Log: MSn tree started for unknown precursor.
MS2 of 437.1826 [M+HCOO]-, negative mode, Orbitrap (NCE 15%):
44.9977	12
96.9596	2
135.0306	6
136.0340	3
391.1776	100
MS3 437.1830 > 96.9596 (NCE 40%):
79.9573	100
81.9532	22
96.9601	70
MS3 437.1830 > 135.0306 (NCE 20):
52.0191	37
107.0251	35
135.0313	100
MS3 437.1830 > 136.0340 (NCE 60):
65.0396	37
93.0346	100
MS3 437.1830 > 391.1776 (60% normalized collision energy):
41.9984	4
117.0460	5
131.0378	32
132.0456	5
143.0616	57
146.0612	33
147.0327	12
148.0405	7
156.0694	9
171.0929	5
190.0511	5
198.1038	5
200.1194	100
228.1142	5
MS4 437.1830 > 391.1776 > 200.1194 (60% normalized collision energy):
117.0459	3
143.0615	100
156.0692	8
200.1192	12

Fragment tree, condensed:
C23H25N4O5- -(CH2O2)-> C22H23N4O3- -(C10H9NO3)-> C12H14N3-
Q: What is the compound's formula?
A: C22H24N4O3
Q: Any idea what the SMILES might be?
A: COc1cccc(C(=O)NCC(=O)N2CCC(c3c[nH]c4ncccc34)CC2)c1
